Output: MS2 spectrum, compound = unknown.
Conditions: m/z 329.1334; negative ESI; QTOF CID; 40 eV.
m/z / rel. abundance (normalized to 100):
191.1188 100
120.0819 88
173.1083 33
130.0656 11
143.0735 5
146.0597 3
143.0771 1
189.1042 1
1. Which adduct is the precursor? [M-H]-
2. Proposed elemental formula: C18H22N2O2S
3. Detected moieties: amide; benzene ring; thiophene
4. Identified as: N-{[(2,6-dimethylphenyl)carbamoyl]methyl}-N-methyl-3-(thiophen-2-yl)propanamide
5. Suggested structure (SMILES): CN(CC(=O)Nc1c(C)cccc1C)C(=O)CCc1cccs1
